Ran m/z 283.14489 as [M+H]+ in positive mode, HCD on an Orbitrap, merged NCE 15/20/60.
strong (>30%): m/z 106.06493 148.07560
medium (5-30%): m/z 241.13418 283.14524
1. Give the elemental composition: C17H18N2O2
2. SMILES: CC(=O)Nc1ccc(Cc2ccc(NC(C)=O)cc2)cc1
